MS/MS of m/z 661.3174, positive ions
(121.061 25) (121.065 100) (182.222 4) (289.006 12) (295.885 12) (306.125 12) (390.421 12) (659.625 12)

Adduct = [2M+H]+
Formula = C16H21F3N2O2
Smiles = C(NC1CCC(C(F)(F)F)N(C(C)=O)C1)c1ccccc1OC
Name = 1-(5-{[(2-methoxyphenyl)methyl]amino}-2-(trifluoromethyl)piperidin-1-yl)ethan-1-one
Instrument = Bruker timsTOF Pro 2
Collision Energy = 60 eV
Ccs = 248.1
